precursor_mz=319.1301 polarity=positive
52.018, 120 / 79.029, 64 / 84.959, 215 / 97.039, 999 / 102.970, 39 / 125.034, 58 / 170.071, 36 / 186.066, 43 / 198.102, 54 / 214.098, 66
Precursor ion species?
[M+H]+
Theoretical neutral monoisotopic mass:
318.1229
Formula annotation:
C17H14N6O
Key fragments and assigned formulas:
79.029 C4H3N2+, 52.018 C3H2N+
What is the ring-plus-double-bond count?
14
What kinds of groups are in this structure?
benzene ring; pyrazole
Proposed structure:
CCn1nccc1-c1cccc(-c2noc(-c3cnccn3)n2)c1
Identify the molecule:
3-[3-(1-ETHYL-1H-PYRAZOL-5-YL)PHENYL]-5-(2-PYRAZINYL)-1,2,4-OXADIAZOLE
Which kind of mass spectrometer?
Orbitrap ID-X
Energy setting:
NCE 60%
